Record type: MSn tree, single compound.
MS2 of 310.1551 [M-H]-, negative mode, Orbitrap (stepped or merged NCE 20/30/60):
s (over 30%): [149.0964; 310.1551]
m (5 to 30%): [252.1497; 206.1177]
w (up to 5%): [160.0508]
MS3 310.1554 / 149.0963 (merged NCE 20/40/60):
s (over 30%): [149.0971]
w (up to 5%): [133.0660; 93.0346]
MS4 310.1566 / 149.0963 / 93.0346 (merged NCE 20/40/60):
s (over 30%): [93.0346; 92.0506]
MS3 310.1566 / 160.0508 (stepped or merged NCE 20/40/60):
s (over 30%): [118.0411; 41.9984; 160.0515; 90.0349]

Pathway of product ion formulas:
C18H20N3O2-, minus C8H7N3O gives C10H13O-, minus C4H8 gives C6H5O-
C18H20N3O2-, minus C10H14O gives C8H6N3O-
- Neutral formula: C18H21N3O2
- Assigned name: 2-(2-tert-butylphenoxy)-N'-(4-pyridinylmethylene)acetohydrazide
- What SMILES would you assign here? c1ccc(C(C)(C)C)c(OCC(=O)NN=Cc2ccncc2)c1
